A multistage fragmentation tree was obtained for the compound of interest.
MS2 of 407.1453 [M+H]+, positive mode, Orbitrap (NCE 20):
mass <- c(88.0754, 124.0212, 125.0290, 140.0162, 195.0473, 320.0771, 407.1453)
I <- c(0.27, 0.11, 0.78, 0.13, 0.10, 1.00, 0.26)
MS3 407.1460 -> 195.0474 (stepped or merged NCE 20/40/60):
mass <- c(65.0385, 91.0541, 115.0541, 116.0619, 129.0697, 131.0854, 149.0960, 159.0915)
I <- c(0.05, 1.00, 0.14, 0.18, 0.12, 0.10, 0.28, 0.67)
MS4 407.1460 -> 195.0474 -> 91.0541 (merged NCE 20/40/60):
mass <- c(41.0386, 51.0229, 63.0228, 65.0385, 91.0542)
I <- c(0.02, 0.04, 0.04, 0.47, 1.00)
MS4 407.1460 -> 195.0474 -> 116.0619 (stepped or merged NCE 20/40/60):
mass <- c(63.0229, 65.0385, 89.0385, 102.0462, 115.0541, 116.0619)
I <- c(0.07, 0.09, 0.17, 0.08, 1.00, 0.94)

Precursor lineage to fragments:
C20H27N2O3S2+ -(C10H16N2OS)-> C10H11O2S+ -(C3H4O2S)-> C7H7+
C20H27N2O3S2+ -(C10H16N2OS)-> C10H11O2S+ -(CH3O2S)-> C9H8+
{"formula": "C20H26N2O3S2", "smiles": "O=S(=O)(NCC(c1cccs1)N1CCOCC1)c1ccc2c(c1)CCCC2"}
